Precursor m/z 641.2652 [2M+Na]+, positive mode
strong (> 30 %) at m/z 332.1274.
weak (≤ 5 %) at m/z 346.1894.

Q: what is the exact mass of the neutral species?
309.1376
Identify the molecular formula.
C16H20FNO4
Instrument:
Bruker timsTOF Pro 2
CE:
20 eV
CCS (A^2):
253.8
